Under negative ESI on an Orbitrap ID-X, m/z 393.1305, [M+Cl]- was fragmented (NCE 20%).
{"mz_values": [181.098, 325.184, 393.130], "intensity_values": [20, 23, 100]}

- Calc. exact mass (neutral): 358.1617
- Formulas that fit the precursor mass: C10H23FN6O7 (-0.4 ppm), C16H21F3N4O2 (-1.6 ppm), C19H28F2S2 (+2.9 ppm), C11H19FN10O3 (-4.1 ppm), C19H23FN4S (-4.6 ppm); 36 CHNOPSFCl formulas within 5 ppm
- Best-fit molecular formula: C16H21F3N4O2
- Which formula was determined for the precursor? C16H21ClF3N4O2-
- Fragment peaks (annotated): 181.098 C9H13N2O2-
- Annotated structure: CCNC(=O)C1(CNC(=O)NCc2cnccc2C(F)(F)F)CCC1
